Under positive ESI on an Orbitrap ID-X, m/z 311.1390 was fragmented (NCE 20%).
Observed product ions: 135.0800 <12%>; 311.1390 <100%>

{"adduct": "[M+H]+", "formula": "C18H18N2O3", "smiles": "COc1ccc(CCNC(=O)c2cc3nc(C)ccc3o2)cc1"}
